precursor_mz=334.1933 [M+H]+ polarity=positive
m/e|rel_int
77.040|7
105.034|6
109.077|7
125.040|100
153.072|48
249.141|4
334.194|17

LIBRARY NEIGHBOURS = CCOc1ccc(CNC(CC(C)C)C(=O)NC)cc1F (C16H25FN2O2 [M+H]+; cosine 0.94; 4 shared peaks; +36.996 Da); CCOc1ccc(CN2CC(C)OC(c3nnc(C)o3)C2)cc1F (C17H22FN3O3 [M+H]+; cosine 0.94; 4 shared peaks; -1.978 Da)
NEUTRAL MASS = 333.1853
FORMULA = C18H24FN3O2
FRAGMENTS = 153.072 C9H10FO+; 125.040 C7H6FO+
SMILES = CCOc1ccc(CNC2CCOC2c2cnn(C)c2C)cc1F
INSTRUMENT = Bruker timsTOF Pro 2
COLLISION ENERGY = 20/40/60 eV combined
CCS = 186.2
